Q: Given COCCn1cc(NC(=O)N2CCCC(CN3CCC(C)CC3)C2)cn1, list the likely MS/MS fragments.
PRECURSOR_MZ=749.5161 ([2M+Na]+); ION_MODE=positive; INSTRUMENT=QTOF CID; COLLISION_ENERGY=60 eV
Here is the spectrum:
Mass:
94.067 190.060 191.055 219.185 386.253
norm. int.:
6 78 10 21 100
assignment:
[C6H8N+] [C7H9N3NaO2+] - - [C19H33N5NaO2+]
Ion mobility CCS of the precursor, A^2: 270.4
